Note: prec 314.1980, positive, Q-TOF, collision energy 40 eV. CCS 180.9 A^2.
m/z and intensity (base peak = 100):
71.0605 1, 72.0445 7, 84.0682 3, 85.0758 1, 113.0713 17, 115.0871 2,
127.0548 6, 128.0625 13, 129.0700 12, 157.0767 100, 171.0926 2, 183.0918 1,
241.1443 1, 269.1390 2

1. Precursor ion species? [M+H]+
2. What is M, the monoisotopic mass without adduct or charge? 313.1903
3. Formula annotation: C17H23N5O
4. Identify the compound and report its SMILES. CN(C)C(=O)N1CCN(Cc2cc(-c3ccccc3)[nH]n2)CC1
